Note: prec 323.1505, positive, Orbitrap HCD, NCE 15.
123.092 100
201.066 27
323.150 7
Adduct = [M+H]+
Candidate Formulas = C9H20FN8O2P (+0.4 ppm), C18H18N4O2 (+0.8 ppm), C10H19F5N4O2 (+1.3 ppm), C15H27FO2S2 (-1.3 ppm), C7H21ClF2N8O2 (-3.7 ppm); 21 CHNOPSFCl formulas within 5 ppm
Formula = C18H18N4O2
Fragments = 201.066 C11H9N2O2+, 123.092 C7H11N2+
Smiles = CN(Cc1ccccn1)C(=O)CCc1nc2ccccc2c(=O)[nH]1
